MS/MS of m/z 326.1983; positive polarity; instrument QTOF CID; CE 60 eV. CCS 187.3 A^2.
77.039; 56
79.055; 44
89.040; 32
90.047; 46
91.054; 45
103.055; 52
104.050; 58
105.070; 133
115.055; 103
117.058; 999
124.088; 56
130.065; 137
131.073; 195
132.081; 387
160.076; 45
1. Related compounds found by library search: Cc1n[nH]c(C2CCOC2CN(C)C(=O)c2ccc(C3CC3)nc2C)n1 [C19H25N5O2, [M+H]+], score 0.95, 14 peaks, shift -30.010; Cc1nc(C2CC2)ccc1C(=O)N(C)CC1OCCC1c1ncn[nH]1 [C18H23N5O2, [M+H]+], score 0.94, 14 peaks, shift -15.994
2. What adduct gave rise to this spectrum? [M+H]+
3. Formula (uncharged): C18H23N5O
4. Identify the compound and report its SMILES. Cc1nc(C2CC2)ccc1C(=O)N(C)Cc1nnc(C2CC2)n1C
